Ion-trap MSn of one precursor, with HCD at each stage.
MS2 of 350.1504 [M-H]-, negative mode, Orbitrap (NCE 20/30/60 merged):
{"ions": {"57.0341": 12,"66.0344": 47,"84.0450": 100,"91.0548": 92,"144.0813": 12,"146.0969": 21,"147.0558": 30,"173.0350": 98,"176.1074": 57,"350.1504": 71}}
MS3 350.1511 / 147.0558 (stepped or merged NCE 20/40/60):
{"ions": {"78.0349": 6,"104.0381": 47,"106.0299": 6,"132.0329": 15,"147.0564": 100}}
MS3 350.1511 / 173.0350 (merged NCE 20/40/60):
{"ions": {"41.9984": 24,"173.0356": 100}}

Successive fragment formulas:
C20H20N3O3-, minus C12H13NO2 gives C8H7N2O-
C20H20N3O3-, minus C11H15NO gives C9H5N2O2-
FORMULA	C20H21N3O3
SMILES	c1(C)nc2cc(NC(=O)N3CCOC(Cc4ccccc4)C3)ccc2o1
